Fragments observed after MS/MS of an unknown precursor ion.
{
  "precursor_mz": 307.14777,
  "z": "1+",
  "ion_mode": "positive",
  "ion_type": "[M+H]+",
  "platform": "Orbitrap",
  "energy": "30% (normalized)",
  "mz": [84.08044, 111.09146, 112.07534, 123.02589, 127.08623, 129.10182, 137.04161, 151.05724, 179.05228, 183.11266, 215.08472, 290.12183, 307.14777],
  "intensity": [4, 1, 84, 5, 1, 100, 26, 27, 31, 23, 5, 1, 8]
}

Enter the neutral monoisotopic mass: 306.1402. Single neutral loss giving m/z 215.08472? C7H8. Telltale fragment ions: 84.08044 = tetrahydropyridinium (piperidine type). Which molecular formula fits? C16H22N2O2S. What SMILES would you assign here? Cc1ccc(SCCC(=O)N2CCC(C(N)=O)CC2)cc1.
